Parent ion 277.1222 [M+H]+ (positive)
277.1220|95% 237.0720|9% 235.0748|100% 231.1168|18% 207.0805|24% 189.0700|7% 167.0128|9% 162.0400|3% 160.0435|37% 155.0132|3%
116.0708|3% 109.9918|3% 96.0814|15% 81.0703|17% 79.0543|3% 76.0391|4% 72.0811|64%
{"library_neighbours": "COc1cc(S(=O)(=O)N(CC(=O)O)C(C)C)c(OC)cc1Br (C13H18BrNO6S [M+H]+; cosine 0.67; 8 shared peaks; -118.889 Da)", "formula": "C11H20N2O4S", "smiles": "CC(C)N(CC(=O)O)S(=O)(=O)N1CC2CCC1C2", "instrument": "Bruker timsTOF Pro 2", "collision_energy": "20 eV", "ccs": "152.6"}
